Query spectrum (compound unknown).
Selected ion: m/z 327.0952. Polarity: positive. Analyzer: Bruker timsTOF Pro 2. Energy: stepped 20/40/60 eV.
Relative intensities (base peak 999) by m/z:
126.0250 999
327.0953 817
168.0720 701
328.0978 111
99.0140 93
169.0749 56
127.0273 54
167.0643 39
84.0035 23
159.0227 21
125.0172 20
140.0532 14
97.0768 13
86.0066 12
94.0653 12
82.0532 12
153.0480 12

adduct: [M+H]+
formula: C13H18N4O2S2
smiles: C1Cc2nc(NS(=O)(=O)c3cnn(CC)c3)sc2CC1C
name: 1-ethyl-N-(6-methyl-4,5,6,7-tetrahydro-1,3-benzothiazol-2-yl)-1H-pyrazole-4-sulfonamide
